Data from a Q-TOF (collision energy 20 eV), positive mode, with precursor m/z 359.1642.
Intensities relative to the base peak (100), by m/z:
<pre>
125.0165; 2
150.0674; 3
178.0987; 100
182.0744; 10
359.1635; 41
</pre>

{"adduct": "[M+H]+", "formula": "C19H23ClN4O", "smiles": "Cn1nc(C2CCC2)cc1NC(=O)N(Cc1ccc(Cl)cc1)C1CC1", "name": "1-[(4-chlorophenyl)methyl]-3-(3-cyclobutyl-1-methyl-1H-pyrazol-5-yl)-1-cyclopropylurea"}
